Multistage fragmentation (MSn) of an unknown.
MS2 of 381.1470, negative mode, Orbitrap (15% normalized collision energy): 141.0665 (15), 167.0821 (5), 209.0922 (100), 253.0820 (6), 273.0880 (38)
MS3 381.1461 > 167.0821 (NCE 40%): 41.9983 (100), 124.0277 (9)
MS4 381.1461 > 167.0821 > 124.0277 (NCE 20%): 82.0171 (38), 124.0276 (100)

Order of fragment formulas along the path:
C18H22FN2O6- -(C10H11FO4)-> C8H11N2O2- -(C3H7)-> C5H4N2O2-
{"adduct": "[M-H]-", "formula": "C18H23FN2O6", "smiles": "CC(C)C(NC(=O)OCc1ccccc1)C(=O)NC(CC(=O)O)C(=O)CF"}
